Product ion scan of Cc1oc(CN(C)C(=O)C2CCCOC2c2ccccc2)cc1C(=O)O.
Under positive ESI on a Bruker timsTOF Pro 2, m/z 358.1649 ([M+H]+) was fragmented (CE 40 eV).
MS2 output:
big peaks [30-100%]: [121.029 [C7H5O2+], 139.039 [C7H7O3+]]
mid-size peaks [5-30%]: [145.065 [C10H9O+]]
small peaks [0-5%]: [79.018 [C5H3O+], 117.070 [C9H9+], 145.101 [C11H13+], 215.071 [C13H11O3+]]
